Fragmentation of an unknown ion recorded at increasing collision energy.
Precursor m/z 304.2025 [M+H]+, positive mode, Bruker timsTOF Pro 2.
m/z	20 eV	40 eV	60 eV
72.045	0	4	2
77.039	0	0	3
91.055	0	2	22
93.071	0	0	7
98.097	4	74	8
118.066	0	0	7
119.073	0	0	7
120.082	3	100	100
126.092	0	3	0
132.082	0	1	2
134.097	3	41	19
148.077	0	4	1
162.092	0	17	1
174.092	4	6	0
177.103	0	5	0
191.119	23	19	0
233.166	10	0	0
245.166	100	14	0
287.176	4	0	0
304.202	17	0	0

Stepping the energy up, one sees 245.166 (C15H21N2O+) lose its lead to 120.082 (C8H10N+).
{"formula": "C17H25N3O2", "smiles": "Cc1cccc(N(CCC(N)=O)CC(=O)NC2CCCC2)c1", "name": "3-{[(cyclopentylcarbamoyl)methyl](3-methylphenyl)amino}propanamide"}
